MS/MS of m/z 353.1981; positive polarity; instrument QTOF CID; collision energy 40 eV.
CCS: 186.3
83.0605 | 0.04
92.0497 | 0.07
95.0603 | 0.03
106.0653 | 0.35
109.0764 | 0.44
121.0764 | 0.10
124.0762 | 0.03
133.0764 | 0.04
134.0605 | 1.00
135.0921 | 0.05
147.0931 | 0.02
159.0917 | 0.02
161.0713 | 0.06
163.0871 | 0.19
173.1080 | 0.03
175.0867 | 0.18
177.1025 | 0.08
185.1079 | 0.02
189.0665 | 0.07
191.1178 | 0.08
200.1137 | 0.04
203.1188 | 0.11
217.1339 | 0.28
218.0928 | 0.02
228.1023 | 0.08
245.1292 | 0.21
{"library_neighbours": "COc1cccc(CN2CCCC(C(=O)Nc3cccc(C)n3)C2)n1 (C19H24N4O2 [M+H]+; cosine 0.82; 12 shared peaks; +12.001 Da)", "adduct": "[M+H]+", "neutral_mass": "352.1899", "candidate_formulas": "C20H24N4O2 (+2.5 ppm), C17H28ClF3N2 (+4.3 ppm), C13H29FN6S2 (+8.3 ppm); 38 CHNOPSFCl formulas within 10 ppm", "formula": "C20H24N4O2", "smiles": "Cc1cccnc1NC(=O)C1CCCN(Cc2ccc(C(N)=O)cc2)C1"}
